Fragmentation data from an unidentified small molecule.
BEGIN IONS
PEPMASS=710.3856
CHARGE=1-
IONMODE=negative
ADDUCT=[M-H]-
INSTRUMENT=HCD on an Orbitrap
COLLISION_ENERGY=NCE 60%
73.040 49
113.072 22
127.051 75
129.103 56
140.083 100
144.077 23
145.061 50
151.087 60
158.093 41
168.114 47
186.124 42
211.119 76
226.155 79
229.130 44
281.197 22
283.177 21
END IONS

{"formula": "C31H53N9O10", "smiles": "CCC(C)C(NC(=O)CNC(=O)C(CC(C)C)NC(=O)C1CCCN1C(=O)CN)C(=O)NC(C)C(=O)NCC(=O)NC(CCC(N)=O)C(=O)O", "name": "Gplgiagq"}
